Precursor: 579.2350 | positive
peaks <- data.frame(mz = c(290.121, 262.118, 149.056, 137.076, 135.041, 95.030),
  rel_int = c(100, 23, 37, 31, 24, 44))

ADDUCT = [2M+H]+
FORMULA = C11H14F3N5O
FRAGMENTS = 137.076 C9H10F+
SMILES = O=C(Nc1nnn[nH]1)C1C2CCC(CC2)C1C(F)(F)F
INSTRUMENT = Bruker timsTOF Pro 2
COLLISION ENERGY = 60 eV
CCS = 225.6
